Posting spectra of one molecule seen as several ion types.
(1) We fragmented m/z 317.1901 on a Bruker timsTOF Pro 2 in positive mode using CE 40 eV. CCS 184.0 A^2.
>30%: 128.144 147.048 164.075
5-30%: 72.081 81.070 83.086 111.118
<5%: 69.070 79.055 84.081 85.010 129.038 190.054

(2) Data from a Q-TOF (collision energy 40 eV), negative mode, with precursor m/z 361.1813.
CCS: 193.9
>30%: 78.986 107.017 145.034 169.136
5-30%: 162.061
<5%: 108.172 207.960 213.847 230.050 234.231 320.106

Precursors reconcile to 316.1828 from 317.1901 as [M+H]+; 316.1831 from 361.1813 as [M+HCOO]-.
Q: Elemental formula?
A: C15H28N2O3S
Q: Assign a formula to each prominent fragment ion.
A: from the [M+H]+ precursor, 164.075 C6H14NO2S+; 147.048 C6H11O2S+; 128.144 C8H18N+; 83.086 C6H11+; 81.070 C6H9+
Q: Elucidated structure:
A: CC1CCC(NC(=O)NC2CC2CC(C)(C)C)CS1(=O)=O
